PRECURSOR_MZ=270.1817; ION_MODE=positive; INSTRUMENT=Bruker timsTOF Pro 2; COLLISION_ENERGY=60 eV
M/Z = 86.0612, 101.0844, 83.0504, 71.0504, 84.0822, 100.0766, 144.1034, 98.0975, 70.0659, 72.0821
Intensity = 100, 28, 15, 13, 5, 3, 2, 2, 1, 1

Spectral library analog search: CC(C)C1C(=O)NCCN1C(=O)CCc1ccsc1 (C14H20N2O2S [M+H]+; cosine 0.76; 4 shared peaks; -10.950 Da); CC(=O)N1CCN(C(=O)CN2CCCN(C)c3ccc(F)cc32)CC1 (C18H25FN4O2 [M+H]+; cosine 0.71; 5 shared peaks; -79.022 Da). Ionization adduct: [M+H]+. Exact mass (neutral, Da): 269.1739. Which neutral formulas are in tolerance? C13H23N3O3 (+1.8 ppm), C10H24FN3O4 (-2.5 ppm), C7H24N7O2P (+5.6 ppm), C13H23F4N (-8.3 ppm); 8 CHNOPSFCl formulas within 10 ppm. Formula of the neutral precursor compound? C13H23N3O3. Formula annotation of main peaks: 101.0844 C5H11NO+; 86.0612 C4H8NO+; 84.0822 C5H10N+; 83.0504 C5H7O+; 71.0504 C4H7O+. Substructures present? alcohol, tertiary amine. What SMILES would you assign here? CN(Cc1noc(C(C)(C)C)n1)C1(CO)CCOC1.
